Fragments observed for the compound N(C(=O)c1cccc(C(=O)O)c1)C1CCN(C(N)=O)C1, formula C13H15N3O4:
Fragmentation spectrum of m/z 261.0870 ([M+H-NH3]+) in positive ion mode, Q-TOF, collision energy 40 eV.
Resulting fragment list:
Abundant: 121.029, 149.023
Less abundant: 65.041, 148.041, 149.028
Low abundance: 193.088
